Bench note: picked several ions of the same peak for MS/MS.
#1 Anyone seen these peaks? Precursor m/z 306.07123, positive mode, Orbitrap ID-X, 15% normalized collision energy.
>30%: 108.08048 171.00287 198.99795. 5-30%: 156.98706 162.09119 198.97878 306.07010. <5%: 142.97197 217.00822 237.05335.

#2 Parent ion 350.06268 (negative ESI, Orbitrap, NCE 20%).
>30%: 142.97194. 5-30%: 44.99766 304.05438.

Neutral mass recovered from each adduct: 305.0640 from 306.07123 as [M+H]+; 305.0645 from 350.06268 as [M+HCOO]-.
Provide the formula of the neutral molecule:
C16H16ClNOS
Main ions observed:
from the [M+H]+ precursor, 198.99795 C9H8ClOS+; 171.00287 C8H8ClS+; 162.09119 C10H12NO+; 156.98706 C7H6ClS+; 108.08048 C7H10N+
Assigned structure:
Cc1ccc(NC(=O)CCSc2ccc(Cl)cc2)cc1
Assigned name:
3-[(4-chlorophenyl)sulfanyl]-N-(4-methylphenyl)propanamide
